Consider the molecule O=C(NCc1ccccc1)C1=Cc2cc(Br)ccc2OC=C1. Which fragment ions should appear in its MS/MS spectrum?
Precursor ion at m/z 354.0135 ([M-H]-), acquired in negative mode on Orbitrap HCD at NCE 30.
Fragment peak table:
strong (>30%): 41.998 [CNO-] 78.918 [Br-] 170.060 [C11H8NO-] 220.959 [C10H6BrO-] 262.957 [C11H6BrNO2-] 354.011 [C18H13BrNO2-]
medium (5-30%): 158.060 [C10H8NO-] 194.944 [C8H4BrO-]
